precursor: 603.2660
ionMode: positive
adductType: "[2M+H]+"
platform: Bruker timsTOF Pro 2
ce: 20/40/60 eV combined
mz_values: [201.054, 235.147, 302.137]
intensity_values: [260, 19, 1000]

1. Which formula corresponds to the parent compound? C15H18F3NO2
2. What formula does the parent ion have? C30H37F6N2O4+
3. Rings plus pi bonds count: 6
